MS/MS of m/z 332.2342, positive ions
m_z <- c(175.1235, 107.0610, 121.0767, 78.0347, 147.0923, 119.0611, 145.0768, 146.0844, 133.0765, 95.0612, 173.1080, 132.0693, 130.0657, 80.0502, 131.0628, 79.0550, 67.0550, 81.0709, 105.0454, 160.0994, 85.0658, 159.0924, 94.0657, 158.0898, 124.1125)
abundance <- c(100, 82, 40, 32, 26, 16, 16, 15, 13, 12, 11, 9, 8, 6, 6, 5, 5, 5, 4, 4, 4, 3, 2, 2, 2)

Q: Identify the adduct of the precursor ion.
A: [M+H]+
Q: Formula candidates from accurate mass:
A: C19H29N3O2 (+2.9 ppm), C16H33N3O2S (-7.3 ppm), C12H26FN9O (+7.5 ppm), C24H29N (-9.3 ppm); 13 CHNOPSFCl formulas within 10 ppm
Q: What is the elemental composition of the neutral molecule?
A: C19H29N3O2
Q: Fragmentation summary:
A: 175.1235 C11H15N2+, 147.0923 C9H11N2+, 146.0844 C9H10N2+, 145.0768 C9H9N2+, 121.0767 C7H9N2+, 119.0611 C7H7N2+, 107.0610 C6H7N2+, 78.0347 C5H4N+
Q: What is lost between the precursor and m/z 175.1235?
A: C8H15NO2
Q: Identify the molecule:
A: N-ethyl-N-{[1-(pyridin-2-yl)piperidin-4-yl]methyl}oxane-3-carboxamide
Q: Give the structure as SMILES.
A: CCN(CC1CCN(c2ccccn2)CC1)C(=O)C1CCCOC1
Q: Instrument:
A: Bruker timsTOF Pro 2
Q: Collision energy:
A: 60 eV
Q: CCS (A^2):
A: 180.0
